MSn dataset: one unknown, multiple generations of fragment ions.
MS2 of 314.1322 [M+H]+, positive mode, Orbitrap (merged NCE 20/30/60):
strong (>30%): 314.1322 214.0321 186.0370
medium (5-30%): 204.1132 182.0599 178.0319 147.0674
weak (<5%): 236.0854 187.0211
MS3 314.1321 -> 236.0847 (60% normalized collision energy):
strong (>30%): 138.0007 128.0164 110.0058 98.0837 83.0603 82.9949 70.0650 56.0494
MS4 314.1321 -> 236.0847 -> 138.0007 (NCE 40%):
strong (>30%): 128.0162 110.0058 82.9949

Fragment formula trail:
C17H20N3OS+ -(C6H6)-> C11H14N3OS+ -(C5H10N2)-> C6H4NOS+
FORMULA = C17H19N3OS
SMILES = CN1CCN(C(=O)c2cccnc2Sc2ccccc2)CC1
